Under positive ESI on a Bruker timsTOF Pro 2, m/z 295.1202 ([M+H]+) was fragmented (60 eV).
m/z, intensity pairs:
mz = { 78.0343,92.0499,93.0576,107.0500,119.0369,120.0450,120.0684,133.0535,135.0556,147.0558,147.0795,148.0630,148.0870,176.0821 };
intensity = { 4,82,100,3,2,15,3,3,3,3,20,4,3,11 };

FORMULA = C16H14N4O2
NAME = 4-(1-methyl-1H-1,2,4-triazol-3-yl)phenyl 2-methylpyridine-3-carboxylate
SMILES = Cc1ncccc1C(=O)Oc1ccc(-c2ncn(C)n2)cc1
